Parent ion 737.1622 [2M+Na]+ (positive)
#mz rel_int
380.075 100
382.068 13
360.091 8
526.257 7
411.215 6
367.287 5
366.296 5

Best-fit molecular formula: C16H15ClF3N3O. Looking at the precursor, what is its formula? C32H30Cl2F6N6NaO2+. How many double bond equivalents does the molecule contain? 9. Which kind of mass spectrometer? Bruker timsTOF Pro 2. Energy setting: stepped 20/40/60 eV. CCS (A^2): 264.0.
